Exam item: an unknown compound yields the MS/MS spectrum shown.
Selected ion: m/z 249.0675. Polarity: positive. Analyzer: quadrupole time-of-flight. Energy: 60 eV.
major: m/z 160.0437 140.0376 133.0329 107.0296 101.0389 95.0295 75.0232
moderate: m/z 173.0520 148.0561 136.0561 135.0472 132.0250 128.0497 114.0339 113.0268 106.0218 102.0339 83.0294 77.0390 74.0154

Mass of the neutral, [M+H]+ basis: 249.0675 - 1.0073 = 248.0602 Da
formula_candidates=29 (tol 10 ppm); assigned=C12H9FN2O3; error=+2.0 ppm; rdbe=9
Key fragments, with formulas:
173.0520 C10H6FN2+, loss of C2H4O3
160.0437 C9H5FN2+, loss of C3H5O3
95.0295 C6H4F+, loss of C6H6N2O3
77.0390 C6H5+, loss of C6H5FN2O3; phenyl
75.0232 C6H3+, loss of C6H7FN2O3
74.0154 C6H2+, loss of C6H8FN2O3
Identified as Cc1cc(=O)c(C(=O)O)nn1-c1ccccc1F (molecular formula C12H9FN2O3).
